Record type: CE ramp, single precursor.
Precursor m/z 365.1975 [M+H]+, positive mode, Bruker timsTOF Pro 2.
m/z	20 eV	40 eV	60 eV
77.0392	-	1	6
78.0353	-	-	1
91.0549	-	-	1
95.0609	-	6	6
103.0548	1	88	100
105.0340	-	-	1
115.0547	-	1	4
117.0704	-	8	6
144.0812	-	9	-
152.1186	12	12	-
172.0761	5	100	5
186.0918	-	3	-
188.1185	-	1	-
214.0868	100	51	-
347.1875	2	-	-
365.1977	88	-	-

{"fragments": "214.0868 C13H12NO2+; 172.0761 C11H10NO+; 152.1186 C8H14N3+", "formula": "C21H24N4O2", "name": "N-{4-[(dimethylamino)methyl]pyridin-2-yl}-3-(4-methyl-5-phenyl-1,3-oxazol-2-yl)propanamide", "smiles": "Cc1nc(CCC(=O)Nc2cc(CN(C)C)ccn2)oc1-c1ccccc1"}
